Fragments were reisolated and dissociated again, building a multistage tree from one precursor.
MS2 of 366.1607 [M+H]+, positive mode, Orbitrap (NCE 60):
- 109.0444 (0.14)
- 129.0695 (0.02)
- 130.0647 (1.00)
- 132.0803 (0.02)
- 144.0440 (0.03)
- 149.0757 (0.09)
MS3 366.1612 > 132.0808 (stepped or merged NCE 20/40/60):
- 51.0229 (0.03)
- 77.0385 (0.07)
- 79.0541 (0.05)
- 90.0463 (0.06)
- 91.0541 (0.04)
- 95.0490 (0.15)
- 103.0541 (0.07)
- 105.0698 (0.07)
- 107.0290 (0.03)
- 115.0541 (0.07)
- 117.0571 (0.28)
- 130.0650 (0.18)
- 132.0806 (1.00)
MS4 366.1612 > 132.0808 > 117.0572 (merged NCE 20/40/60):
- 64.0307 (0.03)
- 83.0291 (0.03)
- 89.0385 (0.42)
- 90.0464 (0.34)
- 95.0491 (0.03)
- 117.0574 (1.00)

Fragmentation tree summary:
C21H21FN3O2+ -(C12H11FN2O2)-> C9H10N+ -(CH3)-> C8H7N+
1. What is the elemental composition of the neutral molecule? C21H20FN3O2
2. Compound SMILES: NC(=O)c1cn(CC(=O)N2CCCC2c2ccc(F)cc2)c2ccccc12
3. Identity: 1-{2-[2-(4-fluorophenyl)pyrrolidin-1-yl]-2-oxoethyl}-1H-indole-3-carboxamide
